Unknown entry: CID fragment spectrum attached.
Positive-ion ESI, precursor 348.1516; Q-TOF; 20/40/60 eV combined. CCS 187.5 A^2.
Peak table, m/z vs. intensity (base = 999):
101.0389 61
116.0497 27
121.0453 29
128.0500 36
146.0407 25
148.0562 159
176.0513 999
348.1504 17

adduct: [M+H]+
formula: C21H18FN3O
smiles: Cn1cc(C(=O)N(Cc2ccc(C#N)cc2)C2CC2)c2cc(F)ccc21
